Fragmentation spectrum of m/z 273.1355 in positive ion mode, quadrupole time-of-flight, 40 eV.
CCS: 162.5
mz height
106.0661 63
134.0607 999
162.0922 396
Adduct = [M+H]+
Neutral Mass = 272.1273
Candidate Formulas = C8H22Cl2N6 (-0.3 ppm), C14H16N4O2 (+3.3 ppm), C10H21FO7 (+4.0 ppm), C13H20O6 (+8.2 ppm), C11H22F2O3S (+9.0 ppm); 19 CHNOPSFCl formulas within 10 ppm
Formula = C14H16N4O2
Precursor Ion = C14H17N4O2+
Smiles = O=C(NC1CCCOC1c1ccncc1)c1cc[nH]n1
